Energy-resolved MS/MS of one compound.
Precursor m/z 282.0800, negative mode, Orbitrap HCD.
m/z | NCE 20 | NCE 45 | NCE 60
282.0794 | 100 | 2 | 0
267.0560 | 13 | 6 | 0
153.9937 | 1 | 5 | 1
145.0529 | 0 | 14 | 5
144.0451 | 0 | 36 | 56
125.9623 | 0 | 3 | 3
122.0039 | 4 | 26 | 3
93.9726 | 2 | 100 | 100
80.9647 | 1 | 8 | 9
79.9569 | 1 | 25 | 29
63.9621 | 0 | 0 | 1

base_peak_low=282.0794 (C13H16NO4S-); base_peak_high=93.9726 (CH2O3S-)
- Precursor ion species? [M]-
- Give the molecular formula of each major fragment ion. 267.0560 C12H13NO4S-, 145.0529 C9H7NO-, 144.0451 C9H6NO-, 122.0039 C3H6O3S-, 93.9726 CH2O3S-, 79.9569 O3S-
- Empirical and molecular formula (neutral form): C13H16NO4S+
- Any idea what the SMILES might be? COc1ccc2c(ccc[n+]2CCCS(=O)(=O)O)c1
